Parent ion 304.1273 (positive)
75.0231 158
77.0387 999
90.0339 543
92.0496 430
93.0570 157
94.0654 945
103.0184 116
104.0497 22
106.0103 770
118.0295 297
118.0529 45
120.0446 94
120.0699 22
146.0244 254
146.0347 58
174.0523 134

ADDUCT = [M+H]+
CANDIDATE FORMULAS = C15H20ClF2NO (-0.4 ppm), C13H16F3N3O2 (+1.9 ppm), C9H23FN3O3PS (+6.1 ppm), C8H19F2N5O3S (+7.8 ppm), C11H15F6N3 (+9.9 ppm); 33 CHNOPSFCl formulas within 10 ppm
FORMULA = C13H16F3N3O2
GROUPS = amide, urea, benzene ring, trifluoromethyl
SMILES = CC(C)NC(=O)Nc1cccc(C(=O)NCC(F)(F)F)c1
INSTRUMENT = Bruker timsTOF Pro 2
COLLISION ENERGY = 60 eV
CCS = 174.2
